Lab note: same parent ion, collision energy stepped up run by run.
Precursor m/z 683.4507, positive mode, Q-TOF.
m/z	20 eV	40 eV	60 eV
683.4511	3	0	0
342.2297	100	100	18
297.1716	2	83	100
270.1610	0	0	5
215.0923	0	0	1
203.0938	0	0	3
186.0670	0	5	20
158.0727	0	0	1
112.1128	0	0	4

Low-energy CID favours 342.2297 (C19H28N5O+), whereas high-energy CID favours 297.1716 (C17H21N4O+).
Q: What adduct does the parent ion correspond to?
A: [2M+H]+
Q: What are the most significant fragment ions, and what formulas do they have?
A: 342.2297 C19H28N5O+, 297.1716 C17H21N4O+, 186.0670 C10H8N3O+
Q: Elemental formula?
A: C19H27N5O
Q: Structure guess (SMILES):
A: c1nncn1-c1ccc(CC(=O)N2CCC(CC)(N(C)C)CC2)cc1
